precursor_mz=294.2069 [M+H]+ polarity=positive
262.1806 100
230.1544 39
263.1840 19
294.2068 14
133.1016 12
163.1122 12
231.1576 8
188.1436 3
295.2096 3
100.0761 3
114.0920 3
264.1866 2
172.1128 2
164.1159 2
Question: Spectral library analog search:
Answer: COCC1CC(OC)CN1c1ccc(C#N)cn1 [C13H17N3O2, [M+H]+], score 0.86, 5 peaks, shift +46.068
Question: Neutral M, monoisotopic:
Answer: 293.1991
Question: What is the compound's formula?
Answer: C17H27NO3
Question: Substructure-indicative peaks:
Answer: 100.0761 = methylene-morpholinium
Question: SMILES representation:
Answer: COC(CN1CC(c2cc(C)ccc2C)OCC1C)OC
Question: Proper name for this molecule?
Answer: 4-(2,2-dimethoxyethyl)-2-(2,5-dimethylphenyl)-5-methylmorpholine
Question: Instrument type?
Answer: Bruker timsTOF Pro 2
Question: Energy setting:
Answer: 20 eV
Question: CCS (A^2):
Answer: 172.7
